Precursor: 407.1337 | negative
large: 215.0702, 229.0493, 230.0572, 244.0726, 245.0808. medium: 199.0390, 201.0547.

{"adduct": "[M-H]-", "formula": "C20H24O9", "fragments": "245.0808 C14H13O4-, 244.0726 C14H12O4-, 230.0572 C13H10O4-, 229.0493 C13H9O4-, 215.0702 C13H11O3-, 201.0547 C12H9O3-, 199.0390 C12H7O3-", "neutral_losses": "C6H10O5 (an anhydrohexose) to 245.0808", "class": "Organooxygen compounds", "np_class": "Polyketides > Naphthalenes", "smiles": "COc1cc(OC2OC(CO)C(O)C(O)C2O)cc2cc(C)c(C(C)=O)c(O)c12", "name": "Tinnevellin glucoside", "reported_from": "Senna alexandrina", "instrument": "Orbitrap ID-X", "collision_energy": "NCE 60%"}
